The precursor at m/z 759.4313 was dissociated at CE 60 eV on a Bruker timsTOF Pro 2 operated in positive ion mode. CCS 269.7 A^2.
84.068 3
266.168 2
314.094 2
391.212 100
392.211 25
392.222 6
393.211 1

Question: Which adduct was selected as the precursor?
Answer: [2M+Na]+
Question: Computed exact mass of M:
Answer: 368.2212
Question: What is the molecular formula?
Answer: C21H28N4O2
Question: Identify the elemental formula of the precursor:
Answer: C42H56N8NaO4+
Question: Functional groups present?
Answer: amide, benzene ring, piperidine, pyrazole
Question: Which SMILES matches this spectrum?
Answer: c1(NC(=O)C2CCN(C(=O)C(C)(C)C)CC2)ccnn1-c1ccccc1C
